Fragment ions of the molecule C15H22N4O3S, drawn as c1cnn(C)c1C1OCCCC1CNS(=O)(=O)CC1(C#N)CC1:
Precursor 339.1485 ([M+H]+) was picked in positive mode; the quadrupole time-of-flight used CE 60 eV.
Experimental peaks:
strong (>30%): 80.0506 [C5H6N+] 83.0617 [C4H7N2+] 94.0663 [C6H8N+] 95.0612 [C5H7N2+] 96.0605 108.0816 109.0768 [C6H9N2+] 121.0774 [C7H9N2+] 135.0923 [C8H11N2+] 137.0716 [C7H9N2O+] 165.1029 [C9H13N2O+] 167.1184 [C9H15N2O+]
medium (5-30%): 97.0654 [C6H9O+] 109.0888 133.0767 [C8H9N2+]
Ion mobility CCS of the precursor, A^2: 172.6
